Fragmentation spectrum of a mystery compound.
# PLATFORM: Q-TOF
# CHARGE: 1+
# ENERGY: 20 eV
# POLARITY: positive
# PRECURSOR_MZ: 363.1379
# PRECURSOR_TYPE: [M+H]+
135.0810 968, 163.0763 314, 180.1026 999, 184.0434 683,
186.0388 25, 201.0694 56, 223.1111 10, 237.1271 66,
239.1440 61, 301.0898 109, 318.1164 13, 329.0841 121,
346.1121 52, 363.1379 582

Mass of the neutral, [M+H]+ basis: 363.1379 - 1.0073 = 362.1306 Da
Of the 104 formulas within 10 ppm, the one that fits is C18H22N2O4S (+1.6 ppm, RDBE 9).
Can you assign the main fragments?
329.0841 C18H17O4S+, loss of H6N2
301.0898 C17H17O3S+, loss of CH6N2O
237.1271 C17H17O+, loss of CH6N2O3S
184.0434 C8H10NO2S+, loss of C10H13NO2
180.1026 C10H14NO2+, loss of C8H9NO2S
163.0763 C10H11O2+, loss of C8H12N2O2S
135.0810 C9H11O+, loss of C9H12N2O3S
Which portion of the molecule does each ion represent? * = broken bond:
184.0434 *C(C)c1cccc(S(N)(=O)=O)c1
180.1026 *NC(=O)Cc1ccc(C)c(OC)c1
163.0763 *C(=O)Cc1ccc(C)c(OC)c1
135.0810 *Cc1ccc(C)c(OC)c1
The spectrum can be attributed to 2-(3-methoxy-4-methylphenyl)-N-[1-(3-sulfamoylphenyl)ethyl]acetamide, C18H22N2O4S, c1ccc(S(N)(=O)=O)cc1C(C)NC(=O)Cc1ccc(C)c(OC)c1.
